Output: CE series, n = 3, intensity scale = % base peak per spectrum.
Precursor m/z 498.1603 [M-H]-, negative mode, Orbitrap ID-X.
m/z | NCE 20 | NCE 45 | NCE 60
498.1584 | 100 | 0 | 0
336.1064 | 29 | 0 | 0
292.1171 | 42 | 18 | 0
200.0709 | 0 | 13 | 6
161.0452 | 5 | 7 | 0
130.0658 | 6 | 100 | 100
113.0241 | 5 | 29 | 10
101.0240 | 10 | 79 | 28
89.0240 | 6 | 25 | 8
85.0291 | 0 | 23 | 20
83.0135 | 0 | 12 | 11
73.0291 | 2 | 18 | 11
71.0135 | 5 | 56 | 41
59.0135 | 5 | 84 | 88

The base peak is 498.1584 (C22H28NO12-) when the collision energy is low and 130.0658 (C9H8N-) when it is high.
{"fragments": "292.1171 C15H18NO5-; 200.0709 C12H10NO2-; 130.0658 C9H8N-; 113.0241 C5H5O3-; 101.0240 C4H5O3-; 89.0240 C3H5O3-; 85.0291 C4H5O2-; 83.0135 C4H3O2-", "formula": "C22H29NO12", "class": "1-pyranosylindoles", "smiles": "c12ccccc1n(C1OC(CO)C(O)C(O)C1OC1OC(CO)C(O)C(O)C1O)cc2CC(=O)O"}
